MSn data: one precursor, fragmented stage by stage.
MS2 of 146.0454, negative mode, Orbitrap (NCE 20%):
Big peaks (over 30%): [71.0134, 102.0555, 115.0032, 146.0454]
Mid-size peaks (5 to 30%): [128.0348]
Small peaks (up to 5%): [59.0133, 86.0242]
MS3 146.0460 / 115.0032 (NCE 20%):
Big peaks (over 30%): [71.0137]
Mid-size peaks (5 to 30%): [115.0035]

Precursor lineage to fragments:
C5H8NO4-, minus CH5N gives C4H3O4-
adduct: [M-H]-
formula: C5H9NO4
class: Organic acids and derivatives > Carboxylic acids and derivatives > Amino acids, peptides, and analogues
smiles: CNC(CC(=O)O)C(=O)O
name: N-methyl-D-aspartic acid
